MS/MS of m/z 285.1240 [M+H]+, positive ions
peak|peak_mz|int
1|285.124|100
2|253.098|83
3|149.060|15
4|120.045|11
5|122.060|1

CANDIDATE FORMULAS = C16H16N2O3 (+2.2 ppm), C10H17N6O2P (+5.9 ppm), C7H21N6O2PS (-6.0 ppm), C11H22FO5P (-7.6 ppm), C13H20N2O3S (-9.6 ppm); 32 CHNOPSFCl formulas within 10 ppm
FORMULA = C16H16N2O3
FRAGMENTS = 253.098 C15H13N2O2+; 149.060 C9H9O2+; 120.045 C7H6NO+
GROUPS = ester, amide, methoxy, benzene ring, pyridine
SMILES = COC(=O)c1cccc(CNC(=O)c2cccnc2C)c1
INSTRUMENT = Bruker timsTOF Pro 2
COLLISION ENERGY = 20 eV
CCS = 166.4
